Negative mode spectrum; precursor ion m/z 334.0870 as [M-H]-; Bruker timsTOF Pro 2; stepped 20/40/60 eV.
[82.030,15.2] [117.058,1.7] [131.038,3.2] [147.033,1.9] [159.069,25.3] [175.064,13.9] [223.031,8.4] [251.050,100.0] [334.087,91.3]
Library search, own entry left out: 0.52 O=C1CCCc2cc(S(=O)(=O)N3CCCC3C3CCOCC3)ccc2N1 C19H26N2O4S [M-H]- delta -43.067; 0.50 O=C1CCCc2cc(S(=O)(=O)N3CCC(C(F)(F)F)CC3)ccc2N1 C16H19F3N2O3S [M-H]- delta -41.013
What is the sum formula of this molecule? C15H17N3O4S
Formula, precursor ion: C15H16N3O4S-
Top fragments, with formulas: 251.050 C11H11N2O3S-; 159.069 C10H9NO-; 82.030 C4H4NO-
Can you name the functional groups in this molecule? lactam, sulfonamide, benzene ring
Structure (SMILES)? Cc1cnc(CNS(=O)(=O)c2ccc3c(c2)CCCC(=O)N3)o1
